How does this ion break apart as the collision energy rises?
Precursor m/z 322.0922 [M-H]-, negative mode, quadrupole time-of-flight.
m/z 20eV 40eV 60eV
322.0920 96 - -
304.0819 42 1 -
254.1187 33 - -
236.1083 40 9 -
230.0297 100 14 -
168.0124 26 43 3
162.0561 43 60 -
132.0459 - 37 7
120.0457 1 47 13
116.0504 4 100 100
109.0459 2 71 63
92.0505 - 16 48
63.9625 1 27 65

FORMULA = C16H18FNO3S
NAME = 1-(2-fluorophenyl)-N-(2-hydroxy-3-phenylpropyl)methanesulfonamide
SMILES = O=S(=O)(Cc1ccccc1F)NCC(O)Cc1ccccc1
